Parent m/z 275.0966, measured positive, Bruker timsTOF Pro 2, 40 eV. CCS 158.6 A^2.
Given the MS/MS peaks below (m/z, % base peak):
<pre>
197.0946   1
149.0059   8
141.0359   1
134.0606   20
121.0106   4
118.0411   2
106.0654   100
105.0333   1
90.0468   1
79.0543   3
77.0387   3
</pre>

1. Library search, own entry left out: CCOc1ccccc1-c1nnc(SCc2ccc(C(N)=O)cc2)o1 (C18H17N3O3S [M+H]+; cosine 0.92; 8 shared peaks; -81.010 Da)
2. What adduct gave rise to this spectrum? [M+H]+
3. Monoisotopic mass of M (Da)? 274.0888
4. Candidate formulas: C14H20Cl2O (+0.7 ppm), C13H14N4OS (+1.8 ppm), C10H15FN4O2S (-2.4 ppm), C10H21ClFO3P (-2.8 ppm); 33 CHNOPSFCl formulas within 10 ppm
5. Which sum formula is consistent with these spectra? C13H14N4OS
6. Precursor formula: C13H15N4OS+
7. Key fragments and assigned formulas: 149.0059 C8H5OS+, 134.0606 C8H8NO+, 121.0106 C7H5S+, 106.0654 C7H8N+, 79.0543 C6H7+, 77.0387 C6H5+
8. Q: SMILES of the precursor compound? NC(=O)c1ccc(CSc2nnc(C3CC3)[nH]2)cc1
9. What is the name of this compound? 4-{[(5-cyclopropyl-4H-1,2,4-triazol-3-yl)sulfanyl]methyl}benzamide
